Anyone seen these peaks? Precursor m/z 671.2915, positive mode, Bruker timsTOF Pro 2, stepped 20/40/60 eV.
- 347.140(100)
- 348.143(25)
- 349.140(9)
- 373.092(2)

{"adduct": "[2M+Na]+", "neutral_mass": "324.1508", "formula": "C16H24N2O3S", "rdbe": "6", "groups": "methoxy; urea; thioether; benzene ring", "smiles": "COc1cc(CN(C)C(=O)NCC2CCCO2)ccc1SC"}
